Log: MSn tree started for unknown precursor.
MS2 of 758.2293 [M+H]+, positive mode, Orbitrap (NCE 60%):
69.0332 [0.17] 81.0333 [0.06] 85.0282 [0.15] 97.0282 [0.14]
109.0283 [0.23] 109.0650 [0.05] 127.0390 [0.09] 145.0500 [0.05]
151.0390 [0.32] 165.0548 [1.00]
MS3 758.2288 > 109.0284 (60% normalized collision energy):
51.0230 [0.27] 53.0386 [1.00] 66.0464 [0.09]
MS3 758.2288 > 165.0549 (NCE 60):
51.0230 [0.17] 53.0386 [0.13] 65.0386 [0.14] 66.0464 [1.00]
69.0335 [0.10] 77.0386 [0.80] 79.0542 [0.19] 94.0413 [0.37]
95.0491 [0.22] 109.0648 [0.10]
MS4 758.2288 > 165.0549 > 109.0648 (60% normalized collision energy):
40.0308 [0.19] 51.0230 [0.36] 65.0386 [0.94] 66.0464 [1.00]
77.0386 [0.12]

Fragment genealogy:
C36H40NO17+ -(C30H35NO15)-> C6H5O2+
C36H40NO17+ -(C27H31NO14)-> C9H9O3+ -(C2O2)-> C7H9O+
What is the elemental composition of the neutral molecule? C36H39NO17. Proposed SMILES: COc1cc(C)c(C(=O)Oc2cc(C)c(C(=O)Oc3cc(C)c(C(=O)NC(C)C(=O)O)c(O)c3)c(OC3OC(CO)C(O)C(O)C3OC(C)=O)c2)c(O)c1. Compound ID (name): Amidepsine I.
